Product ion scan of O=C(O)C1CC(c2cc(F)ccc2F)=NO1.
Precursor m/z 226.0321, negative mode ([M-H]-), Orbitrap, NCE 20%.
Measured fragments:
41.0029 43 = C2HO-, 43.0185 100 = C2H3O-, 50.0031 3 = C3N-, 68.0137 45 = C3H2NO-, 113.0204 31 = C6H3F2-, 136.0198 3, 138.0155 6 = C7H2F2N-, 162.0354 3 = C9H5FNO-
